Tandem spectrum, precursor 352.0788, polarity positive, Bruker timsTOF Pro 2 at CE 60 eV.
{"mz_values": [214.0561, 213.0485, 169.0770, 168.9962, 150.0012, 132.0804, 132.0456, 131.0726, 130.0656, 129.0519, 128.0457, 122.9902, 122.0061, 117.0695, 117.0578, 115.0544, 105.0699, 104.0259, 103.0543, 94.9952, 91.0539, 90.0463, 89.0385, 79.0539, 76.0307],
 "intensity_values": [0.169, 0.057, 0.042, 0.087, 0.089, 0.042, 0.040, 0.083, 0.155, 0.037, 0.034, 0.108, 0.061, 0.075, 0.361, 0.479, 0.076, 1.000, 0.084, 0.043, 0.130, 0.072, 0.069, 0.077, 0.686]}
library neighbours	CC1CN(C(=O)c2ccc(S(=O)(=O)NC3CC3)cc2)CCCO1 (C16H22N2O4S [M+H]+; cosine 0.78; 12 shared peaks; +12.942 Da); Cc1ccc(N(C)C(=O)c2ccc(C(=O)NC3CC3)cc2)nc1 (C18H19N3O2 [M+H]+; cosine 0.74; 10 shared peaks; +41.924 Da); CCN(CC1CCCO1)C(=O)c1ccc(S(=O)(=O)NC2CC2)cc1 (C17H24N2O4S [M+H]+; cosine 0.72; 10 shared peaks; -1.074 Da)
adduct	[M+H]+
neutral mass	351.0711
candidate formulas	C15H17N3O3S2 (+1.1 ppm), C13H18ClNO8 (-1.6 ppm), C8H20ClFN5O3PS (+5.2 ppm), C10H15FN5O6P (-8.2 ppm), C12H18F5NOS2 (-9.9 ppm); 108 CHNOPSFCl formulas within 10 ppm
formula	C15H17N3O3S2
groups	amide; sulfonamide; benzene ring; thiazole
smiles	Cc1nc(NC(=O)c2cccc(S(=O)(=O)NC3CC3)c2)sc1C
name	3-(cyclopropylsulfamoyl)-N-(4,5-dimethyl-1,3-thiazol-2-yl)benzamide
